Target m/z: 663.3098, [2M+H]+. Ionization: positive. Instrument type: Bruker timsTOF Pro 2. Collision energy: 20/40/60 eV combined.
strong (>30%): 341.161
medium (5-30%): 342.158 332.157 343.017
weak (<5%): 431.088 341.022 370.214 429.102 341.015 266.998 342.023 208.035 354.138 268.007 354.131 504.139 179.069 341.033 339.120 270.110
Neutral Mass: 331.1508
Formula: C15H20F3N3O2
Fragments: 332.157 C15H21F3N3O2+
Smiles: c1(C(F)(F)F)n[nH]c2c1CC(C(=O)N1CCCC(O)CC1)CC2
